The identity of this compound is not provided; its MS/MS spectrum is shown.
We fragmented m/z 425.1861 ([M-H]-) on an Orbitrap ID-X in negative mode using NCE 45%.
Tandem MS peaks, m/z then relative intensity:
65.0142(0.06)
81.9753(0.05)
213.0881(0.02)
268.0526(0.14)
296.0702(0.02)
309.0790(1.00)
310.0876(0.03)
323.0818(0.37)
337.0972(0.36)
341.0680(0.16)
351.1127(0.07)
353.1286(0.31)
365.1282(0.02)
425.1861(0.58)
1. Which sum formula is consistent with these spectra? C20H26N8OS
2. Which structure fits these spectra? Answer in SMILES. CCN(Cc1cc(Nc2nc(C)cn3c(-c4cn[nH]c4)cnc23)sn1)C(C)(C)CO
